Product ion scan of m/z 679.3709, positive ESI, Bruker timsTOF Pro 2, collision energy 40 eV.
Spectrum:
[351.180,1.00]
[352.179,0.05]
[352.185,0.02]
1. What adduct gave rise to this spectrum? [2M+Na]+
2. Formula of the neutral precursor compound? C18H24N4O2
